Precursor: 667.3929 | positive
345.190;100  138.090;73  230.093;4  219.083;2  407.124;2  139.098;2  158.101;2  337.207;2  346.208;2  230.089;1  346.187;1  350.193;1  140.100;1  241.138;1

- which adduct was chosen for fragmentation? [2M+Na]+
- So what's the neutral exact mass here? 322.2005
- Write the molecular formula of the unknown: C16H26N4O3
- Exercise: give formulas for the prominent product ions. 345.190 C16H26N4NaO3+; 230.093 C12H12N3O2+; 138.090 C6H13NNaO+
- Identified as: (2R)-2-(1-hydroxyethyl)-N-{[(2RS,3SR)-2-(1H-pyrazol-4-yl)oxan-3-yl]methyl}pyrrolidine-1-carboxamide
- Canonical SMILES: CC(O)C1CCCN1C(=O)NCC1CCCOC1c1cn[nH]c1
- Which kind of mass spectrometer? Bruker timsTOF Pro 2
- Energy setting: 60 eV
- CCS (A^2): 252.3
